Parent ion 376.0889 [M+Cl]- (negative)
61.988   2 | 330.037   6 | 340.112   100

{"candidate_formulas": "C10H15N9O5 (-0.3 ppm), C18H19N3O2S (-0.9 ppm), C13H22F3N3S2 (-3.6 ppm); 33 CHNOPSFCl formulas within 5 ppm", "formula": "C18H19N3O2S", "fragments": "340.112 C18H18N3O2S-", "smiles": "Cc1ccc(C)c(S(=O)(=O)N2CC(c3nc4ccccc4[nH]3)C2)c1", "instrument": "Orbitrap ID-X", "collision_energy": "20% (normalized)"}
